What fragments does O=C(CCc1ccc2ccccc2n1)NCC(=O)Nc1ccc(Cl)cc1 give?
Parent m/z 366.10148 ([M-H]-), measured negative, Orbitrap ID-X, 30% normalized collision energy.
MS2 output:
1) 84.00873 : 3
2) 126.01148 : 12
3) 142.06625 : 6
4) 183.03317 : 100
5) 239.08359 : 4
6) 366.10434 : 3
